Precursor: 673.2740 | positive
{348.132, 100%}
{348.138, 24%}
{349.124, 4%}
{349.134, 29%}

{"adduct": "[2M+Na]+", "neutral_mass": "325.1426", "formula": "C18H19N3O3", "rdbe": "11", "instrument": "Bruker timsTOF Pro 2", "collision_energy": "20 eV", "ccs": "238.5"}
